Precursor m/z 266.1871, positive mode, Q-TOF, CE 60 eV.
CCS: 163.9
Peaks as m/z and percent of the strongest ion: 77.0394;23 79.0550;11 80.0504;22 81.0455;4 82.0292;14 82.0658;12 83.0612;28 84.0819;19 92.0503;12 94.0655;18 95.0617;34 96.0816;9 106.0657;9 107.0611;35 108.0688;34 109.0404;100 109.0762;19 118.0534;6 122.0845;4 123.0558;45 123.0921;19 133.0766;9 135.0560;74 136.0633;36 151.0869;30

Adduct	[M+H]+
Neutral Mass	265.1790
Precursor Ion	C14H24N3O2+
Fragments	136.0633 C7H8N2O+; 135.0560 C7H7N2O+; 109.0404 C5H5N2O+
Diagnostic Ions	84.0819 = tetrahydropyridinium (piperidine type)
Formula	C14H23N3O2
Rdbe	5
Groups	amide, methoxy, piperidine, pyrazole
Smiles	COC1CCCN(C(=O)c2c(C)n[nH]c2C(C)C)C1
